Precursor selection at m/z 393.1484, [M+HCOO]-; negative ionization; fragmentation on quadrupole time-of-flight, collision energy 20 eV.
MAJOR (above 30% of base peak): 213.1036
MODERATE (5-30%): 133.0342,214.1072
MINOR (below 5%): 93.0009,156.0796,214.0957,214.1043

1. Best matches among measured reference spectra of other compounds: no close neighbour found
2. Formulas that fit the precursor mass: C21H20F4 (+0.2 ppm), C10H20N8O6 (-1.1 ppm), C18H24N2O3S (-1.6 ppm), C8H20ClF3N10 (-3.2 ppm), C13H22ClFN6O2 (+7.2 ppm); 67 CHNOPSFCl formulas within 10 ppm
3. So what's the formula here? C18H24N2O3S
4. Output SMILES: CCS(=O)(=O)CC(C)N(C)C(=O)NCc1cccc2ccccc12
